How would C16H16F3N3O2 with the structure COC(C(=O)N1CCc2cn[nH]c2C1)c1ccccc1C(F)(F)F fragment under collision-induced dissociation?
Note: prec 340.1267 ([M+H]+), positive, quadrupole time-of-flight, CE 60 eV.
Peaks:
Major:
122.0716 [C6H8N3+]; 159.0420 [C8H6F3+]
Moderate:
80.0503; 95.0610; 105.0453; 107.0609 [C6H7N2+]; 109.0453 [C7H6F+]; 127.0357 [C7H5F2+]; 154.0464; 155.0308 [C8H5F2O+]
Minor:
78.0345; 93.0451 [C5H5N2+]; 94.0528 [C5H6N2+]; 109.0767; 134.0409; 139.0354 [C8H5F2+]; 186.0290; 186.0534 [C9H7F3N+]
Collision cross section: 168.0
